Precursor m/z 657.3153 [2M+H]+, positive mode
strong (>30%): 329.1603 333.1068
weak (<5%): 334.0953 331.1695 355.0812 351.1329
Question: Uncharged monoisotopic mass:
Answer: 328.1535
Question: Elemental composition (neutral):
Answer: C17H20N4O3
Question: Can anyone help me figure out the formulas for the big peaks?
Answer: 329.1603 C17H21N4O3+
Question: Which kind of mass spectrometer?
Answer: Bruker timsTOF Pro 2
Question: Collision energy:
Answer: 20 eV
Question: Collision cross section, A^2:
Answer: 250.1
